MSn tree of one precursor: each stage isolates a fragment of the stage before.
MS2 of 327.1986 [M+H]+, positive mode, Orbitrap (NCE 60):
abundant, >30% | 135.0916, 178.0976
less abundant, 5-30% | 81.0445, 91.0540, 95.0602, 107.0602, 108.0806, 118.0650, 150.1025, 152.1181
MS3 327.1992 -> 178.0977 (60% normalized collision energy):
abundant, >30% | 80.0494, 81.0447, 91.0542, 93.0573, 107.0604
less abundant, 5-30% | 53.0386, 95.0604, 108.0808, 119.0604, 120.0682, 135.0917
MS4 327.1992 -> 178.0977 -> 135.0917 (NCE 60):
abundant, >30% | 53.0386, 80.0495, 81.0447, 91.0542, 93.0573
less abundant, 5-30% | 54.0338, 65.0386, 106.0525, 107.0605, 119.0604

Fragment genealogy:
C16H25F2N4O+ -(C7H13F2N)-> C9H12N3O+ -(CHNO)-> C8H11N2+
Formula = C16H24F2N4O
Smiles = O=C(NCC1CCCCC1(F)F)N1CCC(c2cnc[nH]2)CC1
